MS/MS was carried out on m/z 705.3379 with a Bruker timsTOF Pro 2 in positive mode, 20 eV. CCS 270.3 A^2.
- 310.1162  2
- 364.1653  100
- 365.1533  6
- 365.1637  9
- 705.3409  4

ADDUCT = [2M+Na]+
NEUTRAL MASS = 341.1739
FORMULA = C19H23N3O3
SMILES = Cc1ccc(-c2cc(C(=O)N3CCC(C)(C(=O)O)CC3)n[nH]2)c(C)c1
